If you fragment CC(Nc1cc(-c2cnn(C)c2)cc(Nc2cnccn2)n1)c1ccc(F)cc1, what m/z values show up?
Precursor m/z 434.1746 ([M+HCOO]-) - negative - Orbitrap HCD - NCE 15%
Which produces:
- dominant [30-100%]: 388.167 [C21H19FN7-]
- intermediate [5-30%]: 44.998
- minor [0-5%]: 366.085	390.147
